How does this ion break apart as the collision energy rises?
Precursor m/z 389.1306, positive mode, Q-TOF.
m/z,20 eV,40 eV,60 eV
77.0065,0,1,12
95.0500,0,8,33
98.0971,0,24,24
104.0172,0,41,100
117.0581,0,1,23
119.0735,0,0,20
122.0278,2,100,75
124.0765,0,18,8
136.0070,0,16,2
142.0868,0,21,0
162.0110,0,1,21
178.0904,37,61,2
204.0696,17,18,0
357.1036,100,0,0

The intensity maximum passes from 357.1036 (C16H22ClN2O3S+) at low energy to 104.0172 (C3H6NOS+) at high energy.
Ionized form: [M+H]+
Assign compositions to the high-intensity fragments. 357.1036 C16H22ClN2O3S+, 204.0696 C8H14NO3S+, 178.0904 C7H16NO2S+, 162.0110 C9H5ClN+, 142.0868 C7H12NO2+, 136.0070 C3H6NO3S+, 124.0765 C7H10NO+, 122.0278 C3H8NO2S+
Deduce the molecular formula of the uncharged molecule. C17H25ClN2O4S
Structure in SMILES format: c1cc(C(CNC(=O)N2CCC(C)(C)S(=O)(=O)CC2)OC)ccc1Cl
